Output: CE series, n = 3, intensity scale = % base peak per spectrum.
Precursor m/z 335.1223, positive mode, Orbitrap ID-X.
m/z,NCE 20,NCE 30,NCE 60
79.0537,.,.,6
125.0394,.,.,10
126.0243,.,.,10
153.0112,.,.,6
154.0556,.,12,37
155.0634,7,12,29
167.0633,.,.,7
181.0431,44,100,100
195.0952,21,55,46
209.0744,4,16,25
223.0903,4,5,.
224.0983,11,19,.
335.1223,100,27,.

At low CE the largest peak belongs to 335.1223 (C17H20FN2O2S+); by high CE, 181.0431 (C8H9N2OS+) is largest.
State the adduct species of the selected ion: [M+H]+
Which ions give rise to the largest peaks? 224.0983 C11H16N2OS+; 209.0744 C10H13N2OS+; 195.0952 C10H15N2S+; 181.0431 C8H9N2OS+; 155.0634 C7H11N2S+; 154.0556 C7H10N2S+; 125.0394 C7H6FO+
Top-ranked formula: C17H19FN2O2S
Structure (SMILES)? CCC(Oc1ccc(F)cc1)C(=O)Nc1nc2c(s1)CCCC2
Compound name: 2-(4-fluorophenoxy)-N-(4,5,6,7-tetrahydro-1,3-benzothiazol-2-yl)butanamide
